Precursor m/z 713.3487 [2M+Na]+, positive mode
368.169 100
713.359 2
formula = C17H23N5O3
fragments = 368.169 C17H23N5NaO3+
instrument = Bruker timsTOF Pro 2
collision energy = 20 eV
ccs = 269.8
